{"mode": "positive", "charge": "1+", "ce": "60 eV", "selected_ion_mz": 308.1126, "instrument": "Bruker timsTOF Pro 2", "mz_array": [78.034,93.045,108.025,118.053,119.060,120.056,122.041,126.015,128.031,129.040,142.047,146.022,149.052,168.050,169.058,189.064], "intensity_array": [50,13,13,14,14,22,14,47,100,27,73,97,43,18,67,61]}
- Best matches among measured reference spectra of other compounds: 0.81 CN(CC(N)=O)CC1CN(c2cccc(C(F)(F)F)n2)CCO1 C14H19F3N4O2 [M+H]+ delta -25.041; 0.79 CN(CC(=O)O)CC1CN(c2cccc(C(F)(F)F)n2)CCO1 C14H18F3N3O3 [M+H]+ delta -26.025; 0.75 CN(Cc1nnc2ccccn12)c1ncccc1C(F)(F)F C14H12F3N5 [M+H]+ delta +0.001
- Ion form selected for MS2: [M+H]+
- Theoretical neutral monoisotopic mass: 307.1045
- Proposed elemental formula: C14H12F3N5
- What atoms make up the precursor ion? C14H13F3N5+
- For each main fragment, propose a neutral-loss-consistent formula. 189.064 C8H8F3N2+, 169.058 C8H7F2N2+, 149.052 C8H6FN2+, 146.022 C6H3F3N+, 142.047 C7H6F2N+, 128.031 C6H4F2N+, 126.015 C6H2F2N+, 78.034 C5H4N+
- Anyone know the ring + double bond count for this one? 10
- Groups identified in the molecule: pyridine, trifluoromethyl
- SMILES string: n12ccccc1nnc2CN(C)c1cccc(C(F)(F)F)n1
